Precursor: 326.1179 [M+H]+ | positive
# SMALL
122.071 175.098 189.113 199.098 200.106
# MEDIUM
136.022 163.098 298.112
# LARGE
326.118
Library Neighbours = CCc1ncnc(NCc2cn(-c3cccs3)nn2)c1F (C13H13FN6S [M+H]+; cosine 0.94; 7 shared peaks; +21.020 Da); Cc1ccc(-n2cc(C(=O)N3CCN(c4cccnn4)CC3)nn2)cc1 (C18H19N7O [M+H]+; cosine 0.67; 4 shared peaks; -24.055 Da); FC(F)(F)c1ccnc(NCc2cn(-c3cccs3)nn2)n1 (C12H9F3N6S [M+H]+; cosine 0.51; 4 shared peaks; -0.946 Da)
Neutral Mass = 325.1110
Candidate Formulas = C14H17ClFN5O (+0.2 ppm), C15H15N7S (-1.0 ppm), C9H14F3N7O3 (-1.2 ppm), C11H17F6NO3 (-2.0 ppm), C14H19N3O4S (+3.1 ppm); 29 CHNOPSFCl formulas within 5 ppm
Formula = C15H15N7S
Precursor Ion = C15H16N7S+
Smiles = Cc1cc(NCc2cn(-c3cccs3)nn2)n2nc(C)cc2n1
Instrument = Orbitrap ID-X
Collision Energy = NCE 15%
